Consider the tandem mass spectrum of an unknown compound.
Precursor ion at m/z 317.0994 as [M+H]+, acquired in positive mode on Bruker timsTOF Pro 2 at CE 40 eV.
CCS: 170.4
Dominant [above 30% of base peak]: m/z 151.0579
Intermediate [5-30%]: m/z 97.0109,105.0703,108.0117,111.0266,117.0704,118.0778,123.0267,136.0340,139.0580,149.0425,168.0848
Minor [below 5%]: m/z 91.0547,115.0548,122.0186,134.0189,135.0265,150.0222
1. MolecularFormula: C13H20N2O3S2
2. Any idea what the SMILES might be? CCC1c2ccsc2CCN1C(=O)CCNS(C)(=O)=O
